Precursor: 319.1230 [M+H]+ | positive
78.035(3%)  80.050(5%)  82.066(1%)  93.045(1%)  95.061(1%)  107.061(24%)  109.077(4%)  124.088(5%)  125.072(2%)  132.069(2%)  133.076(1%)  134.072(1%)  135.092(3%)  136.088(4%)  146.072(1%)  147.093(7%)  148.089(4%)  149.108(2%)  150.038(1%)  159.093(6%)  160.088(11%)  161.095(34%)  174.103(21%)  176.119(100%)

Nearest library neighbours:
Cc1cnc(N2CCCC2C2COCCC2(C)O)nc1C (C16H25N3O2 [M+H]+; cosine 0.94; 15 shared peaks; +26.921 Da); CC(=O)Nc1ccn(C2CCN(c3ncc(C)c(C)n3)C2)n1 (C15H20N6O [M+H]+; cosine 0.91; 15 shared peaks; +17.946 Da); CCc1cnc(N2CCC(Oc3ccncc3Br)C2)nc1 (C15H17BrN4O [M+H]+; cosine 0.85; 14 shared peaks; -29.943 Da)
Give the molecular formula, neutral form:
C15H18N4O2S
How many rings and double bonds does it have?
9
Enter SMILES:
Cc1cnc(N2CCCC2c2nc(C(=O)O)c(C)s2)nc1C
Chemical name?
2-[1-(4,5-dimethylpyrimidin-2-yl)pyrrolidin-2-yl]-5-methyl-1,3-thiazole-4-carboxylic acid
Instrument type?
Bruker timsTOF Pro 2
CE:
60 eV
CCS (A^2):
169.7
